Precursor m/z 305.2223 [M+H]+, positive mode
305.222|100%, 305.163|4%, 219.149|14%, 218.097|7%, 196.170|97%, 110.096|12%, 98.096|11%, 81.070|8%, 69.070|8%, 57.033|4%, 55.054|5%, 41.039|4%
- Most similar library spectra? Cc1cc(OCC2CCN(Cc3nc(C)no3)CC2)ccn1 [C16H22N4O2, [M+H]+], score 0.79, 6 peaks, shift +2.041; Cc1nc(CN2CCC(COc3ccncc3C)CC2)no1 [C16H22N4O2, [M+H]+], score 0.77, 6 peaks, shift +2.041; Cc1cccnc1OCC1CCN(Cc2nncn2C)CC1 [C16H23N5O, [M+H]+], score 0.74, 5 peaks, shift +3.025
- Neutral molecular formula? C18H28N2O2
- Predicted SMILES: Cc1cnccc1OCC1CCN(CC2CCCOC2)CC1
- Instrument: Orbitrap ID-X, MSn scans merged into one pseudo-MS2
- Collision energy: NCE 15/20/40/45/60 merged
